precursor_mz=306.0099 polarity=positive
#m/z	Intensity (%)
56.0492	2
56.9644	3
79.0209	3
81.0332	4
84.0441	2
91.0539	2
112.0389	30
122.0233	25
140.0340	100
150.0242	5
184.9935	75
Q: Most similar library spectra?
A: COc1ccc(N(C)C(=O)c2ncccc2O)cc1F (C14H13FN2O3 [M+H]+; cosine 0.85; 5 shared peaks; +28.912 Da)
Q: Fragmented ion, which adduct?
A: [M+H]+
Q: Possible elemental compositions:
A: C13H8ClN3O2S (+0.2 ppm), C10H11NO6S2 (-0.5 ppm), C12H10Cl2FNO3 (+1.5 ppm), C9H11Cl2F2NO4 (-2.3 ppm), C10H9ClFN3O3S (-3.6 ppm); 33 CHNOPSFCl formulas within 5 ppm
Q: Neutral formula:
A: C13H8ClN3O2S
Q: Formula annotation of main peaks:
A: 184.9935 C7H6ClN2S+; 150.0242 C7H6N2S+; 122.0233 C6H4NO2+
Q: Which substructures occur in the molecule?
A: amide, benzene ring, pyridine, thiazole, aryl chloride
Q: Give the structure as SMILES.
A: O=C(Nc1nc2c(Cl)cccc2s1)c1ccc[nH]c1=O
Q: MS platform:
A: Orbitrap ID-X
Q: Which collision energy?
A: 60% (normalized)
